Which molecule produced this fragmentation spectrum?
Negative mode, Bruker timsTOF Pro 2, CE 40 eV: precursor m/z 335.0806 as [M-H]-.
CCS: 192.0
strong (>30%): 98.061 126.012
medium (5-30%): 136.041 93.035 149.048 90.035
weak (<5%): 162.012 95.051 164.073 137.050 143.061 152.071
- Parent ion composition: C16H16ClN2O4-
- Peak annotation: 136.041 C7H6NO2-, 126.012 C6H5ClN-, 98.061 C5H8NO-, 93.035 C6H5O-, 90.035 C6H4N-
- Formula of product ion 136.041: C7H6NO2-
- From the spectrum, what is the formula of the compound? C16H17ClN2O4
- Which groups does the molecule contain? carboxylic acid, amide, lactam, benzene ring, aryl chloride
- Structure, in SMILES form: C1(C(=O)O)(C(=O)N(C)C2CCN(c3ccccc3Cl)C2=O)CC1
